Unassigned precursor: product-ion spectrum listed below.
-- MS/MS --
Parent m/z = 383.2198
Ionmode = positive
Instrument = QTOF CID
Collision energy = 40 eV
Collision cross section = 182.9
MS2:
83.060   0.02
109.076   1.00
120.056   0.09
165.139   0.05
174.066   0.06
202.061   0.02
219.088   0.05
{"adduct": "[M+H]+", "formula": "C20H26N6O2", "smiles": "Cc1nn(C(C)(C)C)cc1C(C)NC(=O)CCc1nc(-c2ccccn2)no1"}
